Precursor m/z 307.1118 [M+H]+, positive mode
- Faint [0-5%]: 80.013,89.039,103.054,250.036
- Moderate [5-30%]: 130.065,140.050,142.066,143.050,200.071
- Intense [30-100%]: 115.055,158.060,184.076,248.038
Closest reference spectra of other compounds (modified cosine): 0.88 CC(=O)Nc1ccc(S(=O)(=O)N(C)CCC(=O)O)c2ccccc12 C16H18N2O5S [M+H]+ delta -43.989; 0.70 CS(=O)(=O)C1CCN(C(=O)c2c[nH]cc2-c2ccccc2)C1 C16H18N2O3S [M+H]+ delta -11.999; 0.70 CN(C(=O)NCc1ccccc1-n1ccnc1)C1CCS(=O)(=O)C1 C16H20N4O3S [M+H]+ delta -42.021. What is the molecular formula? C15H18N2O3S. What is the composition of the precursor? C15H19N2O3S+. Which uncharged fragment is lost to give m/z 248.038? C3H9N. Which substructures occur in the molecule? amide, sulfonamide, benzene ring. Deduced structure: CCN(C)S(=O)(=O)c1ccc(NC(C)=O)c2ccccc12. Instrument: Bruker timsTOF Pro 2. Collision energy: stepped 20/40/60 eV. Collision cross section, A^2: 168.7.
